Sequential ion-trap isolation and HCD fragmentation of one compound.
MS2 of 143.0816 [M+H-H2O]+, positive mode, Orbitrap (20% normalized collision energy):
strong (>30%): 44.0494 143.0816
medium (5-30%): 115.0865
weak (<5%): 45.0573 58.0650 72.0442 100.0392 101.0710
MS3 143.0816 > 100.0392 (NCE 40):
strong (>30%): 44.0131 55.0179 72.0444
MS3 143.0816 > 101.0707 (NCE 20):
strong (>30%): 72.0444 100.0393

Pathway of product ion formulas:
C6H11N2O2+ -(C2H5N)-> C4H6NO2+
C6H11N2O2+ -(C2H2O)-> C4H9N2O+
FORMULA	C6H12N2O3
CLASS	Lipids and lipid-like molecules > Fatty Acyls > Fatty acids and conjugates
SMILES	CN(C)NC(=O)CCC(=O)O
NAME	Daminozide
